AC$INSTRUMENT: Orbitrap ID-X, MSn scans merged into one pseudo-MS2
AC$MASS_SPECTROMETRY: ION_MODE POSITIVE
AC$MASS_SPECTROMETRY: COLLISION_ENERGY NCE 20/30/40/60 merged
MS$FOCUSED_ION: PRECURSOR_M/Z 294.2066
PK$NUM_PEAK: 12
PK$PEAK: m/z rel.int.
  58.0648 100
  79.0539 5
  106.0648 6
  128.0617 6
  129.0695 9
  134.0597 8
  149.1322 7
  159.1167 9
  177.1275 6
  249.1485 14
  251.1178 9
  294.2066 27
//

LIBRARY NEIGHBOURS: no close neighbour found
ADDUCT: [M+H]+
CANDIDATE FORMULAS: C17H27NO3 (+0.8 ppm), C15H29F2NS (+1.5 ppm), C10H27N7OS (-1.6 ppm), C12H28ClN5O (+3.7 ppm), C11H28N5O2P (+4.3 ppm); 6 CHNOPSFCl formulas within 5 ppm
FORMULA: C17H27NO3
DIAGNOSTIC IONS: 58.0648 = dimethyliminium
SMILES: C1C=C(C)CCC2C(CN(C)C)C(=O)OC2C2OC2(C)C1
NAME: DMAPT
